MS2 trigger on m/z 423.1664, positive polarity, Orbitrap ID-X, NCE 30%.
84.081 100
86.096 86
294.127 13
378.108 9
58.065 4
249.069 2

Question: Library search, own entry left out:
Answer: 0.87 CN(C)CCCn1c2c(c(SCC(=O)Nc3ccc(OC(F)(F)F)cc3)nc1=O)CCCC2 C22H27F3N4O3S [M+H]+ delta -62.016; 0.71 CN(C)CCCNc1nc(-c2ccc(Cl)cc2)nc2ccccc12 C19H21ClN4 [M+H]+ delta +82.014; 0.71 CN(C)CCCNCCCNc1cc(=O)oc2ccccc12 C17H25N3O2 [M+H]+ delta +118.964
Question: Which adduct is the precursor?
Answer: [M+H]+
Question: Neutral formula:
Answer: C20H24F2N4O2S
Question: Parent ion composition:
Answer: C20H25F2N4O2S+
Question: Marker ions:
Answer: 58.065 = dimethyliminium
Question: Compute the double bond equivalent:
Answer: 10
Question: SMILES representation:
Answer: CN(C)CCCn1c2c(c(SCC(=O)Nc3ccc(F)cc3F)nc1=O)CCC2
